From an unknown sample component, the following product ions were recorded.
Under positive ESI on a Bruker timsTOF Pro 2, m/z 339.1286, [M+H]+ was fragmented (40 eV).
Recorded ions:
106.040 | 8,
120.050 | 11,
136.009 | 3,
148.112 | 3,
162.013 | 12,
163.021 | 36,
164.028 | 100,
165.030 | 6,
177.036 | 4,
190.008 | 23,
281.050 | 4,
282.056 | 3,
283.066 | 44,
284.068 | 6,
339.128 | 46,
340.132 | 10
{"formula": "C18H18N4OS", "smiles": "CCCCN(C(=O)c1cnc(-c2ncccn2)s1)c1ccccc1"}
